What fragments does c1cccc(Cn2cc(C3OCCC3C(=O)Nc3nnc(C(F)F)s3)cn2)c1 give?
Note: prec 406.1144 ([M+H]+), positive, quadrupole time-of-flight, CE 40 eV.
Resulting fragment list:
Mass,relative abundance
91.0551,1.00
157.9827,0.03
159.0925,0.02
177.9888,0.68
229.1346,0.05
CCS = 200.4
